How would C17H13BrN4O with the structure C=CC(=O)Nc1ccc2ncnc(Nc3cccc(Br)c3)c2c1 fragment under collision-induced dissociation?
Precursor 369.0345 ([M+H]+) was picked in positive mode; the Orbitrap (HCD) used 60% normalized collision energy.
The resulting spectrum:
m/z  height
234.0907  0.18
235.0983  0.73
236.0822  1.00
261.1138  0.70
289.1091  0.93
313.0089  0.62
315.0245  0.23
316.0086  0.18
